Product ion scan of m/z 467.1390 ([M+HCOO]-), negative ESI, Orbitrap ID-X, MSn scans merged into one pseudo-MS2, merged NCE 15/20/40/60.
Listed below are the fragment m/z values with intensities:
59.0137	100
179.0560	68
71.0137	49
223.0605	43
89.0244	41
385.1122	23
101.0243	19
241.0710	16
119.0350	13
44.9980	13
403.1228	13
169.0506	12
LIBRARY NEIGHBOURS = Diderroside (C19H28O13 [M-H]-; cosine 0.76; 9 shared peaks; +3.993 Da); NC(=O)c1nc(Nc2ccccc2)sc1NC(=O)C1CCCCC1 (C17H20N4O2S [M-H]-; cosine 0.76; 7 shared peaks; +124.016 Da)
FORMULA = C17H26O12
DIAGNOSTIC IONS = 59.0137 = acetate or sugar cross-ring ion
NP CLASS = Terpenoids / Monoterpenoids / Iridoids monoterpenoids
SMILES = COC(=O)C1=COC(OC2OC(CO)C(O)C(O)C2O)C2C1(O)CC(O)C2(C)O
NAME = Lamiide
REPORTED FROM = Phyla dulcis, Phlomis linearis, Phlomis aurea, among others
